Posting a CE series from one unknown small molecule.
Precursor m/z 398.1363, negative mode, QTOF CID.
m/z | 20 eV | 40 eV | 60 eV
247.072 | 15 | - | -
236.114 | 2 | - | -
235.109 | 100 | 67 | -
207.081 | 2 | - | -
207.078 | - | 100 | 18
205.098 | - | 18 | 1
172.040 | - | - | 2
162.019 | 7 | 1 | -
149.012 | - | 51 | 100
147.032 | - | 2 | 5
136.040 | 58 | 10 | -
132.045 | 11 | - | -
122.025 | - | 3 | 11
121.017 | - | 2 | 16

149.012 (C7H3NO3-) becomes the base peak at high energy, while 235.109 (C12H15N2O3-) holds that role at low energy.
Adduct	[M-H]-
Fragments	247.072 C12H11N2O4-, 235.109 C12H15N2O3-, 207.078 C10H11N2O3-, 205.098 C11H13N2O2-, 149.012 C7H3NO3-, 136.040 C7H6NO2-, 132.045 C8H6NO-, 122.025 C6H4NO2-
Formula	C20H21N3O6
Smiles	CCN(CC(=O)Nc1ccc2c(c1)OCCO2)C(=O)Cc1ccccc1[N+](=O)[O-]
